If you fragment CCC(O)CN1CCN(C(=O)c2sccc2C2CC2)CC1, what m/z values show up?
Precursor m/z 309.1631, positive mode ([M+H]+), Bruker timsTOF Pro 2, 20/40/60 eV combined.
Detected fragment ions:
mz[77.039]=100,
mz[79.054]=190,
mz[123.027]=999,
mz[125.026]=61,
mz[141.139]=83,
mz[151.022]=368,
mz[153.038]=123,
mz[309.164]=447
CCS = 177.9
